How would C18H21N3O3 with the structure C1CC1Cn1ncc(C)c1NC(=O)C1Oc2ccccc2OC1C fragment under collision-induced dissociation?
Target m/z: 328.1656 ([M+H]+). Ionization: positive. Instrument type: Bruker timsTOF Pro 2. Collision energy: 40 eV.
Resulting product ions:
m/z 149.0602(100) (C9H9O2+) / 98.0720(41) (C4H8N3+) / 166.0984(36) (C8H12N3O+) / 152.1190(36) (C8H14N3+) / 148.0878(32) (C8H10N3+) / 220.1455(24) (C12H18N3O+) / 124.0512(23) (C5H6N3O+) / 109.0291(18) (C6H5O2+) / 164.0825(12) (C8H10N3O+) / 121.0662(9) (C8H9O+) / 274.1191(9) (C14H16N3O3+) / 110.0717(8) (C5H8N3+)
Ion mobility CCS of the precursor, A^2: 175.4
